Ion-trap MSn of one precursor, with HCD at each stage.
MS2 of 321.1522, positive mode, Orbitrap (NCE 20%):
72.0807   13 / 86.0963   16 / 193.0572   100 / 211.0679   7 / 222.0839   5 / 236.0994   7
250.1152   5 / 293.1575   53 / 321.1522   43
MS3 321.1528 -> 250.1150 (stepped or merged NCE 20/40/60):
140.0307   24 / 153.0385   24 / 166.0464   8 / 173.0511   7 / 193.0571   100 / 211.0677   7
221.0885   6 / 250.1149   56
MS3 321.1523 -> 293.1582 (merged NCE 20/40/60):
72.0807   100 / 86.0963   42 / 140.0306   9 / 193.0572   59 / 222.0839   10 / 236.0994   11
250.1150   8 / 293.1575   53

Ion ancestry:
C16H19F2N4O+ -(C3H5NO)-> C13H14F2N3+
C16H19F2N4O+ -(CO)-> C15H19F2N4+
1. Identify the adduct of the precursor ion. [M+H]+
2. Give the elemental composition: C16H18F2N4O
3. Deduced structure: CC1CN(Cc2ccn(-c3c(F)cccc3F)n2)CC(=O)N1C
